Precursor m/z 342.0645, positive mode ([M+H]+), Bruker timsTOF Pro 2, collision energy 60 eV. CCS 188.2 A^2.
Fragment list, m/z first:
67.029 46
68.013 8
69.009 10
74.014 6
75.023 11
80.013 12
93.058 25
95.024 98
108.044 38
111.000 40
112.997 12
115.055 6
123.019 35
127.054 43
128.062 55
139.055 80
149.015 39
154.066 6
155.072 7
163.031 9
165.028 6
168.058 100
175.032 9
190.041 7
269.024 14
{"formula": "C17H12ClN3O3", "fragments": "139.055 C11H7+, 95.024 C4H3N2O+, 67.029 C3H3N2+", "smiles": "O=c1ccc(C(=O)Nc2ccc(Oc3cccc(Cl)c3)cc2)n[nH]1"}
